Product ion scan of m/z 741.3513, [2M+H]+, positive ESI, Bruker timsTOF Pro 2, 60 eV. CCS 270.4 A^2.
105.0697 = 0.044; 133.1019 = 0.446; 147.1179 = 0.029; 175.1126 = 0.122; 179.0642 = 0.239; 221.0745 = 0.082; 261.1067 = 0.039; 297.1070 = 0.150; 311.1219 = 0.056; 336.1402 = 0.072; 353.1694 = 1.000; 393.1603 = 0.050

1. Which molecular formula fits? C21H26N2O2S
2. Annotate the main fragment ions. 353.1694 C21H25N2OS+; 311.1219 C18H19N2OS+; 297.1070 C17H17N2OS+; 221.0745 C11H13N2OS+; 179.0642 C9H11N2S+; 175.1126 C12H15O+; 133.1019 C10H13+; 105.0697 C8H9+
3. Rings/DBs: 10
4. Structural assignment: N#Cc1c(NC(=O)CC23CC4CC(CC(O)(C4)C2)C3)sc2c1CCCC2
